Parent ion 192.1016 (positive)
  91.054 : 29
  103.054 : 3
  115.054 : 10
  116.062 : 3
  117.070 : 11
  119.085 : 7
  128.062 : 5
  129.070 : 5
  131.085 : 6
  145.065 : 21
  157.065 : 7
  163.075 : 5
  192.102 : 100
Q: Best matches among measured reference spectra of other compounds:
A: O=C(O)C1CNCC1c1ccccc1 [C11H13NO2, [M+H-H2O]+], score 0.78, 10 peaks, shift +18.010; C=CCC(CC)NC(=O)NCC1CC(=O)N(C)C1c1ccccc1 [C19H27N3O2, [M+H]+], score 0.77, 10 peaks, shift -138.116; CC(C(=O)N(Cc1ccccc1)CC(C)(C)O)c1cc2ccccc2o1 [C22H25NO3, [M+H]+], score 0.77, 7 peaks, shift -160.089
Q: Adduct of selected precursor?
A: [M+H]+
Q: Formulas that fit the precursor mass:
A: C11H13NO2 (-1.6 ppm), C6H14ClN5 (+2.9 ppm)
Q: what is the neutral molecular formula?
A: C11H13NO2
Q: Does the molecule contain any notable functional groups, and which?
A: carboxylic acid; secondary amine; benzene ring
Q: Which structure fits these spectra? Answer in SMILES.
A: O=C(O)c1ccc2c(c1)CCNCC2
Q: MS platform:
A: Orbitrap ID-X
Q: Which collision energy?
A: NCE 20/45/60 merged
